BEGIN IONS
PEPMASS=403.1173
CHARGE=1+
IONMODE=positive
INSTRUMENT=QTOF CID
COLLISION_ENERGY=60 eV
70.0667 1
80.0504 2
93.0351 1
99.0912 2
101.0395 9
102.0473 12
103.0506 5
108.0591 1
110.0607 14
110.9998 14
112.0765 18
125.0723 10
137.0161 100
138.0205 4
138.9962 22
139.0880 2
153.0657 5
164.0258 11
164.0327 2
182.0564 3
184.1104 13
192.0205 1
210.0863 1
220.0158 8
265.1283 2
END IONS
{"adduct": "[M+H]+", "neutral_mass": "402.1095", "precursor_ion": "C19H20ClN4O4+", "fragments": "164.0258 C9H7ClN+; 125.0723 C6H9N2O+; 112.0765 C6H10NO+; 110.9998 C6H4Cl+; 110.0607 C6H8NO+", "formula": "C19H19ClN4O4", "rdbe": "12", "groups": "amide; imide; urea; benzene ring; piperidine; aryl chloride", "smiles": "c1(-c2ccc(Cl)cc2)nc(CC(=O)N2CCC3(CC2)NC(=O)N(C)C3=O)co1"}
